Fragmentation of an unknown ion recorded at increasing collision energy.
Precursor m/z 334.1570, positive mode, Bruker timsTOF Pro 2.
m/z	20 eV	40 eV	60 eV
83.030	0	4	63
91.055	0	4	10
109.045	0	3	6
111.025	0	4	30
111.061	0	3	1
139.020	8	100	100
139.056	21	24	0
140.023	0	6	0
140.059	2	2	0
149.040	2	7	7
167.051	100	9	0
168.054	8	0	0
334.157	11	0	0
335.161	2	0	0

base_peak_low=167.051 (C9H8FO2+); base_peak_high=139.020 (C7H4FO2+)
- Which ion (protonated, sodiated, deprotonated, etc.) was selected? [M+H]+
- Exercise: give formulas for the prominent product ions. 167.051 C9H8FO2+, 139.056 C8H8FO+, 139.020 C7H4FO2+, 111.025 C6H4FO+, 83.030 C5H4F+
- Assigned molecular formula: C17H20FN3O3
- Which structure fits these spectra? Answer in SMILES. c1c(NC(=O)c2cccc(F)c2OCC)n[nH]c1C1CCOCC1
